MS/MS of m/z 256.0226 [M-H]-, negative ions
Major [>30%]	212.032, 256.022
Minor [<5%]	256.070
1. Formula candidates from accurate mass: C11H6F3NO3 (-0.4 ppm), C9H3N7O3 (+0.5 ppm), C7H12ClNO7 (-1.4 ppm), C6H12FN3O3S2 (-2.1 ppm); 18 CHNOPSFCl formulas within 5 ppm
2. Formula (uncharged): C11H6F3NO3
3. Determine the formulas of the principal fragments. 212.032 C10H5F3NO-
4. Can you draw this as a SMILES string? O=c1c(C(=O)O)c[nH]c2c(C(F)(F)F)cccc12
5. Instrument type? Orbitrap ID-X
6. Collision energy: NCE 20%
